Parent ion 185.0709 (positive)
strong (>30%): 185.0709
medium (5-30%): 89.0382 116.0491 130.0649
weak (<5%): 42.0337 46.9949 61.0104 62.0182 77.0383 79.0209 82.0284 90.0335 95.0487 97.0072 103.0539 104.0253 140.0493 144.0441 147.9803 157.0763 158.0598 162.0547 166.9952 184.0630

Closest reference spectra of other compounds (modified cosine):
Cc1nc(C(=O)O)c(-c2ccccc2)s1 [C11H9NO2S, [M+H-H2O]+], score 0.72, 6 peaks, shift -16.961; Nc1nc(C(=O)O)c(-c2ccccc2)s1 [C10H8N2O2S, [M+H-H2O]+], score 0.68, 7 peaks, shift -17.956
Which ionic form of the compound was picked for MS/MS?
[M+H-H2O]+
Anyone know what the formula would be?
C11H10N2O2
Formula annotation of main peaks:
89.0382 C7H5+
Can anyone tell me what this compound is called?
2-(3-methyl-1H-pyrazol-1-yl)benzoic acid
Predicted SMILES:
Cc1ccn(-c2ccccc2C(=O)O)n1
Instrument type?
Orbitrap ID-X
Energy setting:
stepped or merged NCE 20/45/60
